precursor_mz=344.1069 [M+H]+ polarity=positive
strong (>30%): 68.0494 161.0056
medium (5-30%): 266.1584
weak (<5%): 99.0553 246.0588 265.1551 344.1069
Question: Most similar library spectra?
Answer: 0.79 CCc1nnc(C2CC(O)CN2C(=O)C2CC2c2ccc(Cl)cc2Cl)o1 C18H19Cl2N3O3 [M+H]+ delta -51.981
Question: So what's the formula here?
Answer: C17H17N3O3S
Question: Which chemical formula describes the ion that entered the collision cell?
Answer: C17H18N3O3S+
Question: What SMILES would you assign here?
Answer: CCc1nnc(C2CC(O)CN2C(=O)c2csc3ccccc23)o1
Question: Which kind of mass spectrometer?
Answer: Orbitrap ID-X
Question: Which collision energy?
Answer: 20% (normalized)
